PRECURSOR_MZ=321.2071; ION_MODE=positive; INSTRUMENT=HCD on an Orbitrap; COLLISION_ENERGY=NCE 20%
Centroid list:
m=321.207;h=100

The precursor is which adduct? [M+H]+. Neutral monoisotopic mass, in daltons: 320.2001. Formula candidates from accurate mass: C12H25F5N4 (-0.4 ppm), C20H24N4 (-0.9 ppm), C12H28N6O2S (+1.2 ppm), C19H28O4 (+3.3 ppm), C17H30F2OS (+4.0 ppm); 9 CHNOPSFCl formulas within 5 ppm. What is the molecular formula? C20H24N4.
